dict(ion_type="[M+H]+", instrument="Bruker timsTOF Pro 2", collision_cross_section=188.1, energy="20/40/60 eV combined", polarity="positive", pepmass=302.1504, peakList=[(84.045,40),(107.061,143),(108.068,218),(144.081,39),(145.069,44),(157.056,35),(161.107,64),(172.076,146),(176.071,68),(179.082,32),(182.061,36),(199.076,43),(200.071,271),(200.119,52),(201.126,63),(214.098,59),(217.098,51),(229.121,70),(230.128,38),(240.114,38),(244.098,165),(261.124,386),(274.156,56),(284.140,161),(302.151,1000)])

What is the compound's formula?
C16H19N3O3
Report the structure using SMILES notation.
Cc1cc(NC(=O)c2cc(C)nc(C)n2)cc(OCCO)c1
